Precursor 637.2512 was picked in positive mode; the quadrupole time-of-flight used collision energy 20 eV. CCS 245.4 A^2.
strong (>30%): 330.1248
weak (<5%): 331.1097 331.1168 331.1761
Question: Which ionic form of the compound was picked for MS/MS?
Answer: [2M+Na]+
Question: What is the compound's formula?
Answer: C18H17N3O2
